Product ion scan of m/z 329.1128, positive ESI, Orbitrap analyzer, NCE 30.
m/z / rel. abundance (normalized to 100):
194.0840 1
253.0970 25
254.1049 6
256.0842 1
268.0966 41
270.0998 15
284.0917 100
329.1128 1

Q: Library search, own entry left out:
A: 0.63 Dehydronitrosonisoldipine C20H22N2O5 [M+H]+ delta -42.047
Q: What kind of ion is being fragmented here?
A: [M+H-H2O]+
Q: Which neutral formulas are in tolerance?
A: C20H23ClOS (+0.8 ppm), C17H18N2O6 (-1.2 ppm), C23H16F2O (-2.4 ppm); 42 CHNOPSFCl formulas within 5 ppm
Q: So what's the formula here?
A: C17H18N2O6
Q: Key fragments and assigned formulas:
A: 284.0917 C16H14NO4+; 270.0998 C15H14N2O3+; 268.0966 C16H14NO3+; 254.1049 C15H14N2O2+; 253.0970 C15H13N2O2+
Q: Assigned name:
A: nifedipine
Q: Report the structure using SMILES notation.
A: COC(=O)C1=C(C)NC(C)=C(C(=O)OC)C1c1ccccc1[N+](=O)[O-]
